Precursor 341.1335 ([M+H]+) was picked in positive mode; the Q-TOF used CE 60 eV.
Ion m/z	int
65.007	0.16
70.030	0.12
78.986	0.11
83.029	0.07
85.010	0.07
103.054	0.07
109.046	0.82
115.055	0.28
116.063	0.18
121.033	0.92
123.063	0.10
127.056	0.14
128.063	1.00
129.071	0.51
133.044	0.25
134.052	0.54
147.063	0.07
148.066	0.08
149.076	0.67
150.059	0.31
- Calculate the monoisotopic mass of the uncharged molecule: 340.1257
- Possible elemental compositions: C16H21FN2O3S (+1.6 ppm), C15H26ClFO3S (-3.8 ppm), C12H20F3N4O2P (-4.0 ppm), C11H21F5N2O2S (+5.4 ppm), C8H20ClF3N6O3 (+7.3 ppm); 71 CHNOPSFCl formulas within 10 ppm
- Composition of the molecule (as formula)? C16H21FN2O3S
- What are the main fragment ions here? 150.059 C5H12NO2S+, 149.076 C10H10F+, 134.052 C9H7F+, 133.044 C4H9N2OS+, 128.063 C10H8+, 121.033 C4H9O2S+, 109.046 C7H6F+, 65.007 CH5OS+
- Any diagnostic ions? 109.046 = fluorobenzyl
- Predicted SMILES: O=C(NCc1ccc(C2CC2)cc1F)N1CCCS(=O)(=O)CC1
